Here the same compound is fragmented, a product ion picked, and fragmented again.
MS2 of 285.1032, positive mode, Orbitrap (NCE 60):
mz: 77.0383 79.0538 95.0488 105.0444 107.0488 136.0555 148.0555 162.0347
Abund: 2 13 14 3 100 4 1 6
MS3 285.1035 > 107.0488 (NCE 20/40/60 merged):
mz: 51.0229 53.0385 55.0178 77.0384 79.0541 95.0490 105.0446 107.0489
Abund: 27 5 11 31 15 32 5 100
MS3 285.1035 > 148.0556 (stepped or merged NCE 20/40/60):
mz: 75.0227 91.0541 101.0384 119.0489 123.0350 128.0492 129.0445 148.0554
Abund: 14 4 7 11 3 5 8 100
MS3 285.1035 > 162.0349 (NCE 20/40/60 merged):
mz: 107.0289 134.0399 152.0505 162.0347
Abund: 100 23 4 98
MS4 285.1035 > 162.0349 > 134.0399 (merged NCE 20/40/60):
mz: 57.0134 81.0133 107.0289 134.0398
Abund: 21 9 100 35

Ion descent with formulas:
C16H14FN2O2+ -(C9H7FN2O)-> C7H7O+
C16H14FN2O2+ -(C7H9NO)-> C9H5FNO+ -(CO)-> C8H5FN+
Which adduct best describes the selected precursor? [M+H]+. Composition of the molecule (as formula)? C16H13FN2O2. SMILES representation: O=C(NCc1cccc(O)c1)c1cc2cc(F)ccc2[nH]1.
